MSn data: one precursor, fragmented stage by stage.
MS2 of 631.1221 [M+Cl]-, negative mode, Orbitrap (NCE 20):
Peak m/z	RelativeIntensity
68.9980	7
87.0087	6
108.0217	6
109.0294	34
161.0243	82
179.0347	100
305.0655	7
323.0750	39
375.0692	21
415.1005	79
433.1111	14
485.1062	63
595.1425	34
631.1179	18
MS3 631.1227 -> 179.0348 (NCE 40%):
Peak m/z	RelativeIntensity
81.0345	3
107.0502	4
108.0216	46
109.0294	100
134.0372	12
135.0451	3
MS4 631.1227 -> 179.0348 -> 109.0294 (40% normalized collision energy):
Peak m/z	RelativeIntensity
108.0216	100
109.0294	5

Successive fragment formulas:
C30H28ClO13- -(C21H21ClO9)-> C9H7O4- -(C3H2O2)-> C6H5O2-
Question: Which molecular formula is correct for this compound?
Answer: C30H28O13
Question: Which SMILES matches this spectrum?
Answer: O=C1C=CC(O)(C=CC(=O)OCC2OC(Oc3ccc(O)cc3)C(O)C(OC(=O)C=CC3(O)C=CC(=O)C=C3)C2O)C=C1
